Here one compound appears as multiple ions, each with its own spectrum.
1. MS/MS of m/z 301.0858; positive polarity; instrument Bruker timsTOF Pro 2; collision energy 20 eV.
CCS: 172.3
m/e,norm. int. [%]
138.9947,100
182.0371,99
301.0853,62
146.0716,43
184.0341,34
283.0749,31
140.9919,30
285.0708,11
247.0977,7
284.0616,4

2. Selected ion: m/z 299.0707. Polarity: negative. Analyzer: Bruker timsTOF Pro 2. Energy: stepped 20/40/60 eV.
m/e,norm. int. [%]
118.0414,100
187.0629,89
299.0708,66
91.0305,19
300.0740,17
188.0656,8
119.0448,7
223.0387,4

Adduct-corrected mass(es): 300.0785 from 301.0858 as [M+H]+; 300.0780 from 299.0707 as [M-H]-.
1. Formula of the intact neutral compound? C15H13ClN4O
2. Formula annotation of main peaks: from the [M+H]+ precursor, 283.0749 C15H12ClN4+, 247.0977 C15H11N4+, 182.0371 C9H9ClNO+, 146.0716 C8H8N3+, 138.9947 C7H4ClO+
3. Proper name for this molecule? 2-chloro-N-{2-[(5-cyanopyridin-2-yl)amino]ethyl}benzamide
4. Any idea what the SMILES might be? N#Cc1ccc(NCCNC(=O)c2ccccc2Cl)nc1
